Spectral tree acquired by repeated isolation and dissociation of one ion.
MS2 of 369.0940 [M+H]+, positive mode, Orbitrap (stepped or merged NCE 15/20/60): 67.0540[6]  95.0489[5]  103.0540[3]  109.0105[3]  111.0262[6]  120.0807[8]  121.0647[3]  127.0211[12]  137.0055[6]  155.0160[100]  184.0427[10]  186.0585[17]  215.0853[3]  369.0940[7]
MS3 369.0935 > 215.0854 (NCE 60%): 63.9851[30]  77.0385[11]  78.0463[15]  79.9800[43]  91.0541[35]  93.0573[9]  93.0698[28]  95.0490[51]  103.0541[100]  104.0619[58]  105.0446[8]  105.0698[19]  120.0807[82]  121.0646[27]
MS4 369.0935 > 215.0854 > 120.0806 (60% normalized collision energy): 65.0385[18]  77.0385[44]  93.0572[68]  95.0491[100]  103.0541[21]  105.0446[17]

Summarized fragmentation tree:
C16H21N2O4S2+ -(C7H6O2S)-> C9H15N2O2S+
formula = C16H20N2O4S2
smiles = Cc1sc(C(=O)O)cc1CN(C)C(C)c1ccc(S(N)(=O)=O)cc1
